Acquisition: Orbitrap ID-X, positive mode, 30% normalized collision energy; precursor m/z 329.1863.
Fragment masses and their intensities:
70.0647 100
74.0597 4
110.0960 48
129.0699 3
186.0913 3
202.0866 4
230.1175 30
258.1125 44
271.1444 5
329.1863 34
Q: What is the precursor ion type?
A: [M+H]+
Q: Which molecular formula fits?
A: C19H24N2O3
Q: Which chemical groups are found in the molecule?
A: imide; alcohol; tertiary amine; benzene ring
Q: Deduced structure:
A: C1CC1N(C)CC(O)CN1C(=O)CC2(CCc3ccccc32)C1=O
